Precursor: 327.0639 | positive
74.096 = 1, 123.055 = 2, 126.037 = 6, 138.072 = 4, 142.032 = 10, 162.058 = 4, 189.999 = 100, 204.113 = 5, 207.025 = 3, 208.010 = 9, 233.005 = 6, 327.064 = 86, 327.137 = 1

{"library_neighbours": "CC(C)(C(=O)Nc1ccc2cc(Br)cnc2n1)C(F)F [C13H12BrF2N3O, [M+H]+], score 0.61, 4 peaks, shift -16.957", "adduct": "[M+H]+", "formula": "C11H16F2N2O3S2", "precursor_ion": "C11H17F2N2O3S2+", "fragments": "233.005 C7H9N2O3S2+, 207.025 C6H11N2O2S2+, 189.999 C6H8NO2S2+, 138.072 C5H10F2NO+, 126.037 C6H8NS+", "smiles": "Cc1ncsc1CCS(=O)(=O)NC(=O)C(C)C(C)(F)F", "instrument": "Orbitrap ID-X", "collision_energy": "NCE 20"}
